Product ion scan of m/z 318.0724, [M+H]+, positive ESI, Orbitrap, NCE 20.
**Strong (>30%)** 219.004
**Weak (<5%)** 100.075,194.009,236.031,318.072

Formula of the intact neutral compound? C15H15N3OS2. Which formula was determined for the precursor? C15H16N3OS2+. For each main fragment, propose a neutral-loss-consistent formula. 219.004 C10H7N2S2+; 100.075 C5H10NO+. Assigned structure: O=C(NC(=S)Nc1nc(-c2ccccc2)cs1)C1CCC1.
